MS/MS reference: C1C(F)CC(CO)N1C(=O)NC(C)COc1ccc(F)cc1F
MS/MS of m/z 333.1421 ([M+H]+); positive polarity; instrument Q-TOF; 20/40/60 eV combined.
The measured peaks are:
Big peaks (> 30 %):
333.143 [C15H20F3N2O3+] 120.082 [C5H11FNO+] 102.072 [C5H9FN+]
Mid-size peaks (5–30 %):
188.089 146.061 [C6H9FNO2+] 129.015 [C6H3F2O+] 82.066 [C5H8N+]
Small peaks (≤ 5 %):
171.062 [C9H9F2O+]
